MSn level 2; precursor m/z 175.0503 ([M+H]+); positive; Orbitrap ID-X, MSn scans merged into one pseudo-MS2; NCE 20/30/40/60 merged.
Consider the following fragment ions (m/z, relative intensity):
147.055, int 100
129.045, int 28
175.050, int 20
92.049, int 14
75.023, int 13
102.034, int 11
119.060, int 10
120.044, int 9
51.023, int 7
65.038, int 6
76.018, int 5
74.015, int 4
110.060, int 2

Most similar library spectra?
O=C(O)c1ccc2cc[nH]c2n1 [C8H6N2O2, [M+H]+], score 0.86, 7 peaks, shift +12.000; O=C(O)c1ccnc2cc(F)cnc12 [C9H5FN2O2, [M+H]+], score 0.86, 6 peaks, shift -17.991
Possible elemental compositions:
C9H6N2O2 (+0.6 ppm), C6H10ClF3 (+4.1 ppm), C4H9F3N2S (-4.8 ppm)
Elemental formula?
C9H6N2O2
Which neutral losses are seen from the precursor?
CO (carbon monoxide) to 147.055; CH2O2 (formic acid (or H2O + CO)) to 129.045
Inferred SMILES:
O=C(O)c1ccc2cccnc2n1
